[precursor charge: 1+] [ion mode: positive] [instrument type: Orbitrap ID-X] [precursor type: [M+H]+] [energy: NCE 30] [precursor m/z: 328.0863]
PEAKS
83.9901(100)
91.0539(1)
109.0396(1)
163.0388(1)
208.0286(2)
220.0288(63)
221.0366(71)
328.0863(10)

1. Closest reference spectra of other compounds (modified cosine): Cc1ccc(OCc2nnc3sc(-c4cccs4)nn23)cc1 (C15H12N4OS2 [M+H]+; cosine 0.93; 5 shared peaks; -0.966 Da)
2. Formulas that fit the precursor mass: C15H13N5O2S (+0.1 ppm), C11H18FNO7S (+0.7 ppm), C16H19Cl2NO2 (-0.8 ppm), C10H14ClN9S (+2.7 ppm), C12H14FN5O3S (-3.4 ppm); 37 CHNOPSFCl formulas within 5 ppm
3. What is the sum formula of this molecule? C15H13N5O2S
4. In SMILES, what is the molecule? Cc1ccc(OCc2nnc3sc(-c4cc(C)on4)nn23)cc1
